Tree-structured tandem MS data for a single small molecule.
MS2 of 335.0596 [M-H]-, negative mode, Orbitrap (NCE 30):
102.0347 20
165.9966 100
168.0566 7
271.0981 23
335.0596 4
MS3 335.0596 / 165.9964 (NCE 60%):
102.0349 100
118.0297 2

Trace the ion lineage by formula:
C17H11N4O2S-, minus C10H7N3 gives C7H4NO2S-
{"formula": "C17H12N4O2S", "smiles": "C(#N)c1cccc(S(=O)(=O)Nc2ccc(C)c3c(C#N)c[nH]c23)c1"}
